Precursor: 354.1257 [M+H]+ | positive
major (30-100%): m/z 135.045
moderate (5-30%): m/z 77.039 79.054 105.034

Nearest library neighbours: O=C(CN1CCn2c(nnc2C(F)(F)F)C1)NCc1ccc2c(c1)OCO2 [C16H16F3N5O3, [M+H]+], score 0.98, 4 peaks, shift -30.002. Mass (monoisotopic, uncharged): 353.1176. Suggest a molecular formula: C19H16FN3O3. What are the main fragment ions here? 105.034 C7H5O+, 79.054 C6H7+, 77.039 C6H5+. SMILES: c12cc(CNc3nccn(-c4ccc(C)c(F)c4)c3=O)ccc1OCO2. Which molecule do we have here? 3-{[(1,3-dioxaindan-5-yl)methyl]amino}-1-(3-fluoro-4-methylphenyl)-1,2-dihydropyrazin-2-one. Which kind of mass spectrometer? Bruker timsTOF Pro 2. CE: 60 eV. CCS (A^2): 186.0.
